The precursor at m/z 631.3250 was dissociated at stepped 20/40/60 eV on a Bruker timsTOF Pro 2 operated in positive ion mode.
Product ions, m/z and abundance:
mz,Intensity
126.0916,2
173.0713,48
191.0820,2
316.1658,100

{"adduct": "[2M+H]+", "formula": "C17H21N3O3", "fragments": "316.1658 C17H22N3O3+; 173.0713 C10H9N2O+", "smiles": "CCN1CC(COC(=O)c2ccc3c(c2)nc(C)n3C)CC1=O", "name": "(1-ethyl-5-oxopyrrolidin-3-yl)methyl 1,2-dimethyl-1H-1,3-benzodiazole-5-carboxylate"}
